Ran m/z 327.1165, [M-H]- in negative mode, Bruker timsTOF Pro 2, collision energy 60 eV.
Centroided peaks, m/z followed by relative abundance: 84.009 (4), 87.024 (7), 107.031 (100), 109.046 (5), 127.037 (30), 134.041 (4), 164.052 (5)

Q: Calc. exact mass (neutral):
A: 328.1235
Q: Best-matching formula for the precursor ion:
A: C15H17F2N2O4-
Q: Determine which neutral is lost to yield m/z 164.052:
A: C6H10FNO3
Q: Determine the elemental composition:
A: C15H18F2N2O4
Q: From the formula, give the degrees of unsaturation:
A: 7
Q: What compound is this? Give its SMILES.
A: Fc1cc(C(=O)N2CC(O)C(N(C)CC(=O)O)C2)c(F)cc1C
